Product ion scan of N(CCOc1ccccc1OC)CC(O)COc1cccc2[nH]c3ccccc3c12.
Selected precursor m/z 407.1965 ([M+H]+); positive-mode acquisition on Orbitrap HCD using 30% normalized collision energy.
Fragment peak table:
44.050:6%  56.050:10%  58.065:4%  86.060:7%  100.076:100%  151.075:7%  180.102:23%  184.076:8%  194.097:6%  196.076:15%  206.118:17%  210.092:10%  222.092:69%  224.129:87%  283.145:38%  407.198:13%
